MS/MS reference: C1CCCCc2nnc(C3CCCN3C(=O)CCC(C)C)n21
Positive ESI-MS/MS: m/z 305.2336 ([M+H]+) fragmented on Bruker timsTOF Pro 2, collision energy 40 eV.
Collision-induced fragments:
{"ions": {"70.065": 33, "96.056": 7, "138.103": 100, "190.135": 7, "207.161": 2, "236.176": 3, "305.234": 10}}
Ion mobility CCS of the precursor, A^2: 177.8
